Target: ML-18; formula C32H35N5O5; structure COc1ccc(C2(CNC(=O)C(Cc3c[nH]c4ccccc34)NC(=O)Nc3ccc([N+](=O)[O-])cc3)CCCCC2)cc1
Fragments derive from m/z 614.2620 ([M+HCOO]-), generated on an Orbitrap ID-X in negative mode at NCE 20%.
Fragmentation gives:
+++ (above 30% of base peak): 430.212. ++ (5-30%): 137.035 301.154.
